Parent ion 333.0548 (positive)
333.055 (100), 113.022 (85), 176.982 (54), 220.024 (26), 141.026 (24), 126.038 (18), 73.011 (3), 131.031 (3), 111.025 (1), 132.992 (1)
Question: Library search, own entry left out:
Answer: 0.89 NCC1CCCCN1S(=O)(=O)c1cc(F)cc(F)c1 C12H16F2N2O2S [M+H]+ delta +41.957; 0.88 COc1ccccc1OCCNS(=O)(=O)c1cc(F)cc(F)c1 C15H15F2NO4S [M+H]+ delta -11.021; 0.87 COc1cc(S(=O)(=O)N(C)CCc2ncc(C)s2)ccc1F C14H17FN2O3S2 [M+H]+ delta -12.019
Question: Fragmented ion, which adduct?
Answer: [M+H]+
Question: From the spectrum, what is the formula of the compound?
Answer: C13H14F2N2O2S2
Question: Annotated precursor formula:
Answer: C13H15F2N2O2S2+
Question: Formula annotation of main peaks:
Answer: 220.024 C8H8F2NO2S+, 176.982 C6H3F2O2S+
Question: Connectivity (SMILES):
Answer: c1(CCN(C)S(=O)(=O)c2ccc(F)c(F)c2)ncc(C)s1
Question: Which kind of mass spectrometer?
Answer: Bruker timsTOF Pro 2
Question: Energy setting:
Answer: 20/40/60 eV combined
